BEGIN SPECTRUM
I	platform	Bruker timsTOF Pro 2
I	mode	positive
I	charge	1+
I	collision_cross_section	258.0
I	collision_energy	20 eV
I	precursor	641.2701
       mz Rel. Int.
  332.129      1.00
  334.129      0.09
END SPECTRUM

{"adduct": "[2M+Na]+", "formula": "C16H23NO3S", "fragments": "332.129 C16H23NNaO3S+"}
